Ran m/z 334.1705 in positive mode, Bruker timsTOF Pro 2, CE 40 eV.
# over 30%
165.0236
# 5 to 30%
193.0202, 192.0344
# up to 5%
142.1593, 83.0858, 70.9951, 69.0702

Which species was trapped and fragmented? [M+H]+. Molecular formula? C16H23N5OS. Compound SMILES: CCC1CCC(CNC(=O)Cc2csc(-c3nnc[nH]3)n2)CC1.
